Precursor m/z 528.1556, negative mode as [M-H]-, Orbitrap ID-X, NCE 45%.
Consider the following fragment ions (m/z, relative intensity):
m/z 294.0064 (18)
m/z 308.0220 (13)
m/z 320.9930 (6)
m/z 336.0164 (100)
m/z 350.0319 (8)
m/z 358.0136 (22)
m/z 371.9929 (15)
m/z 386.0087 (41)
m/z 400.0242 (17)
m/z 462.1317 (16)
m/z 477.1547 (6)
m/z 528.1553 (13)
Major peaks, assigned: 477.1547 C25H24ClN5O3-, 462.1317 C24H21ClN5O3-, 336.0164 C17H7ClN3O3-. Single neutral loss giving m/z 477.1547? CH4Cl. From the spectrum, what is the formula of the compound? C26H29Cl2N5O3. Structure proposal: COc1cc(Nc2c(C#N)cnc3cc(OCCCN4CCN(C)CC4)c(OC)cc23)c(Cl)cc1Cl. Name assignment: Bosutinib.
